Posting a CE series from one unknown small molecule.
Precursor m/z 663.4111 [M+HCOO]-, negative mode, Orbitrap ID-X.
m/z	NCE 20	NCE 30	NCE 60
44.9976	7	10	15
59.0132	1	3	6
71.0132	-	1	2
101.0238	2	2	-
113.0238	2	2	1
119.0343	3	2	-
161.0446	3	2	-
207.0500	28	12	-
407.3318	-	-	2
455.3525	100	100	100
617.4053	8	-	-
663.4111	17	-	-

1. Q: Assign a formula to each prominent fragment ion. 455.3525 C30H47O3-; 207.0500 C7H11O7-; 44.9976 CHO2-
2. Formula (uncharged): C36H58O8
3. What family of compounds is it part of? Lipids and lipid-like molecules > Prenol lipids
4. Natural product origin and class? Terpenoids / Triterpenoids
5. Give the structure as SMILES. CC1(C)CCC2(C(=O)OC3OC(CO)C(O)C(O)C3O)CCC3(C)C(=CCC4C5(C)CCC(O)C(C)(C)C5CCC43C)C2C1
6. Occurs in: Panax japonicus, Hemsleya macrosperma, Hemsleya graciliflora and 6 more
